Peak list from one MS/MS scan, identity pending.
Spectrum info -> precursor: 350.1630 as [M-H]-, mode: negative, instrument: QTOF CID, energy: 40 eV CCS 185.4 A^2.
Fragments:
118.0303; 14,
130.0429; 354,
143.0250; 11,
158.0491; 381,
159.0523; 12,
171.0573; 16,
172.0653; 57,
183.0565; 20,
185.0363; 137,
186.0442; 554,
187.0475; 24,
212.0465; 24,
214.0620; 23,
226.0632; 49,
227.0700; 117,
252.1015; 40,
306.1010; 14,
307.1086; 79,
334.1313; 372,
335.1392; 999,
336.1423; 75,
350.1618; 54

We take [M-H]-, so the intact neutral weighs 350.1630 + 1.0073 = 351.1703 Da.
Elemental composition C19H21N5O2 (+2.1 ppm, RDBE 12), picked from 40 formulas within 10 ppm.
Fragment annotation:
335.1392 C18H17N5O2-, loss of a methyl radical (CH3)
334.1313 C18H16N5O2-, loss of CH4
307.1086 C16H13N5O2-, loss of C3H7
227.0700 C12H9N3O2-, loss of C7H11N2
226.0632 C12H8N3O2-, loss of C7H12N2
185.0363 C10H5N2O2-, loss of C9H15N3
130.0429 C7H4N3-, loss of C12H16N2O2
Suggested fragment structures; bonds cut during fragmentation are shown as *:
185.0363 *Oc1ccc(-c2n[nH]cc2C(*)=O)cc1
The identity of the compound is COc1ccc(-c2n[nH]cc2C(=O)N2CCC(c3cnn(C)c3)C2)cc1, formula C19H21N5O2.
